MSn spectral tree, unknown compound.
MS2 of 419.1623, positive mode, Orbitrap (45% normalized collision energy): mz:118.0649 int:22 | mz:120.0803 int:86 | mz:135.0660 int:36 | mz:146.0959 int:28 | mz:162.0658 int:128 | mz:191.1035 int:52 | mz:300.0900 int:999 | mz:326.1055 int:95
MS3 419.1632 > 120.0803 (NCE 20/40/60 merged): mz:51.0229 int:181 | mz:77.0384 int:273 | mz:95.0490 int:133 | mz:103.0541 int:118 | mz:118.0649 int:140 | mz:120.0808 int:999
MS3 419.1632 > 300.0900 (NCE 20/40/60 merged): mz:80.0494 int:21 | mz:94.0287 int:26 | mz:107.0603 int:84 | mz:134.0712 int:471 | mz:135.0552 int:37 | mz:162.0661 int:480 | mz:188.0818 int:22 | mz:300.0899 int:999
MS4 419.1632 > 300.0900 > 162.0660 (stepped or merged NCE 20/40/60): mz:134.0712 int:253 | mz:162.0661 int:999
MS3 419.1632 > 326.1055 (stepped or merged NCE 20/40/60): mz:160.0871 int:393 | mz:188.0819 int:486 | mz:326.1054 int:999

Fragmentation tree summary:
C24H24ClN4O+ -(C16H14ClN3O)-> C8H10N+
C24H24ClN4O+ -(C8H9N)-> C16H15ClN3O+ -(C8H7Cl)-> C8H8N3O+
C24H24ClN4O+ -(C6H7N)-> C18H17ClN3O+
1. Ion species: [M+H]+
2. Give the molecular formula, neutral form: C24H23ClN4O
3. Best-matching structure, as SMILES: O=C1CC(c2cccc(Cl)c2)Cc2nc(N3CCN(c4ccccc4)CC3)ncc21
